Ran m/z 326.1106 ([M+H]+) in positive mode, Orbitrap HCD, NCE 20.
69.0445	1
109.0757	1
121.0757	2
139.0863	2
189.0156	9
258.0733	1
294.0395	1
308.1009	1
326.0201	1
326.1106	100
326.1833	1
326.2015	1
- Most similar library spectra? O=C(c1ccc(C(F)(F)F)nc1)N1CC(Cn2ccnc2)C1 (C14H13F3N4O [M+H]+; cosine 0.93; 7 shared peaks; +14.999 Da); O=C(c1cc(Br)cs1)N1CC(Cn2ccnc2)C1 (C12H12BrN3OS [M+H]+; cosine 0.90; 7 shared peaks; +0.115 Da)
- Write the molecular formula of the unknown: C15H14F3N3O2
- Exercise: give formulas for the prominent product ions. 189.0156 C8H4F3O2+
- Predicted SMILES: O=C(c1cccc(OC(F)(F)F)c1)N1CC(Cn2ccnc2)C1
- Compound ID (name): 1-({1-[3-(trifluoromethoxy)benzoyl]azetidin-3-yl}methyl)-1H-imidazole
